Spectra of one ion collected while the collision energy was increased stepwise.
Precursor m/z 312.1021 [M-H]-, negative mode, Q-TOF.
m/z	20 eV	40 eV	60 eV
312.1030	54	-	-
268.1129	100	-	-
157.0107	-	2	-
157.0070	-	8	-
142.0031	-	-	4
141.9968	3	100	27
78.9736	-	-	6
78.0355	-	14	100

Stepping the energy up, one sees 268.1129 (C12H18N3O2S-) lose its lead to 78.0355 (C5H4N-).
Fragments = 268.1129 C12H18N3O2S-; 141.9968 C5H4NO2S-; 78.0355 C5H4N-
Formula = C13H19N3O4S
Smiles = c1cncc(S(=O)(=O)N2CCN(C(CC)C(=O)O)CC2)c1
Name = 2-[4-(pyridine-3-sulfonyl)piperazin-1-yl]butanoic acid
